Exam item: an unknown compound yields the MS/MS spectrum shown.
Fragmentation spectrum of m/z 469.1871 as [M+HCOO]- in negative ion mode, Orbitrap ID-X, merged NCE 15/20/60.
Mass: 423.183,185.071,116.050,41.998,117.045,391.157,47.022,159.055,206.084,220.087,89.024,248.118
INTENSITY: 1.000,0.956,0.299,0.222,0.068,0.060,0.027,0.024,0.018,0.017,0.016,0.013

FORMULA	C26H24N4O2
SMILES	COCCn1c(C(=O)NC(c2ccccc2)c2nc3ccccc3[nH]2)cc2ccccc21
